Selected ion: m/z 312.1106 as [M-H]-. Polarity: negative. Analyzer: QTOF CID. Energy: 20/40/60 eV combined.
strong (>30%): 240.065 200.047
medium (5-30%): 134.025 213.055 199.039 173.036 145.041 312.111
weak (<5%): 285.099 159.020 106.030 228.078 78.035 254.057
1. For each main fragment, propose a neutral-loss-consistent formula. 200.047 C10H6N3O2-; 173.036 C9H5N2O2-; 134.025 C7H4NO2-
2. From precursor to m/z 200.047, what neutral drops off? C5H8N2O
3. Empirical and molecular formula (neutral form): C15H15N5O3
4. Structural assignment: CNC(=O)COc1ccc(NC(=O)c2ccn(CC#N)n2)cc1
